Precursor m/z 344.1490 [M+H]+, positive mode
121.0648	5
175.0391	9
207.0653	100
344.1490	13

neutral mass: 343.1420
formula: C19H21NO5
fragments: 207.0653 C11H11O4+; 175.0391 C10H7O3+; 121.0648 C8H9O+
smiles: COc1cc(C=CC(=O)NCCc2ccc(O)cc2)cc(OC)c1O
name: N-Trans-Sinapoyltyramine
instrument: Orbitrap ID-X
collision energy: NCE 20
